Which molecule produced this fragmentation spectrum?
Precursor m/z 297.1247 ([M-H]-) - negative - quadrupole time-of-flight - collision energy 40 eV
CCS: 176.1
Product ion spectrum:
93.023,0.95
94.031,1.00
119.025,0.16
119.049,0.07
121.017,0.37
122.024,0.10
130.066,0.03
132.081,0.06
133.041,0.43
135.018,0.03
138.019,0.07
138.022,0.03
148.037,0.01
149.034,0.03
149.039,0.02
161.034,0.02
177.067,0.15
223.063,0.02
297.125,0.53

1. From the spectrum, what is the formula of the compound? C17H18N2O3
2. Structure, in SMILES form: CC1CN(C(=O)c2ccc(O)nc2)C(c2ccccc2)CO1
